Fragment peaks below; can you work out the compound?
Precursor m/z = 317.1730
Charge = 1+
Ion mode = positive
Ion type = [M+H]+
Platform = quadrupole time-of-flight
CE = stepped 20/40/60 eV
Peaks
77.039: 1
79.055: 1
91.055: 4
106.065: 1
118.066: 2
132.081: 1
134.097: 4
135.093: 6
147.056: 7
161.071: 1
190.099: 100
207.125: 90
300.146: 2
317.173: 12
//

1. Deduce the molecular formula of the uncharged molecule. C15H20N6O2
2. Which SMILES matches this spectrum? NC(=O)c1cc(C2CCCN(Cc3nc(C4CC4)no3)C2)n[nH]1
